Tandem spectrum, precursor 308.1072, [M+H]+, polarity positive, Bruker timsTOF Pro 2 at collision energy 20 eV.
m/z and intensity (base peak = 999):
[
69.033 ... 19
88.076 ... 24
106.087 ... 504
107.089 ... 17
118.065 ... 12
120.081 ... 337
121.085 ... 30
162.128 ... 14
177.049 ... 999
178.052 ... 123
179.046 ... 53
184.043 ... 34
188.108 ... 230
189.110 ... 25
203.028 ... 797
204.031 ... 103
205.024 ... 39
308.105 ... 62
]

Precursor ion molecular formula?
C14H18N3O3S+
Main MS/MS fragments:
203.028 C10H7N2OS+, 177.049 C9H9N2S+, 106.087 C4H12NO2+
Neutral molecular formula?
C14H17N3O3S
Compound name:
3-(1,3-dihydroxy-2-methylpropan-2-yl)-1-(5-phenyl-1,3-thiazol-2-yl)urea
Canonical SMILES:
CC(CO)(CO)NC(=O)Nc1ncc(-c2ccccc2)s1
